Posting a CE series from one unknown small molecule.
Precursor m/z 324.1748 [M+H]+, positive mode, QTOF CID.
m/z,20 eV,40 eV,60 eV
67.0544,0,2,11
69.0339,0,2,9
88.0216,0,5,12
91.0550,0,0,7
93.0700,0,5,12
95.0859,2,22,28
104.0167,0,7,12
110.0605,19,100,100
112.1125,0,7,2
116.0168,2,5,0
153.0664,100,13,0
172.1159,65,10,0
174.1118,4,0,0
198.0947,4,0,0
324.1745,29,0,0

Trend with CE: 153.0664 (C7H9N2O2+) dominant early, 110.0605 (C6H8NO+) dominant late.
Question: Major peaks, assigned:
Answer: 172.1159 C9H18NS+; 153.0664 C7H9N2O2+; 110.0605 C6H8NO+; 104.0167 C3H6NOS+; 95.0859 C7H11+; 93.0700 C7H9+; 88.0216 C3H6NS+; 67.0544 C5H7+
Question: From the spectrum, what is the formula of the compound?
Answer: C16H25N3O2S
Question: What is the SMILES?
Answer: Cc1nc(CNC(=O)N2CCSC3(CCCCC3)C2)oc1C
